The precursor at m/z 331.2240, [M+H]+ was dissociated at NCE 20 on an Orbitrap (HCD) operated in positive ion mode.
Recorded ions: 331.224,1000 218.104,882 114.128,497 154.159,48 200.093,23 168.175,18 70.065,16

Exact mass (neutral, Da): 330.2168. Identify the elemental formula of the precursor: C17H27N6O+. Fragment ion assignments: 218.104 C10H12N5O+, 154.159 C10H20N+, 114.128 C7H16N+. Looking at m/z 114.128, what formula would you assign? C7H16N+. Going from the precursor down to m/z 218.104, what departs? C7H15N. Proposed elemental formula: C17H26N6O. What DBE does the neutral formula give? 8. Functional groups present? amide; tertiary amine; piperidine; imidazole; pyrimidine. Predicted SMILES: n1cnc2nc[nH]c2c1C(=O)NCC(C)(C)N1CC(C)CC(C)C1.
